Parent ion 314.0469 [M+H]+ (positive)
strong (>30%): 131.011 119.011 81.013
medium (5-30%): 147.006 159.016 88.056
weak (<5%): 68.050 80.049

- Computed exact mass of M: 313.0396
- Candidate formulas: C11H11F4NO3S (+0.1 ppm), C7H10F3N7S2 (+1.6 ppm), C11H8F5NO4 (+7.3 ppm); 66 CHNOPSFCl formulas within 10 ppm
- What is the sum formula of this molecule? C11H11F4NO3S
- Annotate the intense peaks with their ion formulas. 88.056 C4H7FN+; 81.013 C5H2F+; 80.049 C5H6N+; 68.050 C4H6N+
- Please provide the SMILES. O=S(=O)(c1cc(F)c(F)cc1F)N1CC(F)CC1CO
- Instrument: Bruker timsTOF Pro 2
- Energy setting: 60 eV
- CCS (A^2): 154.6
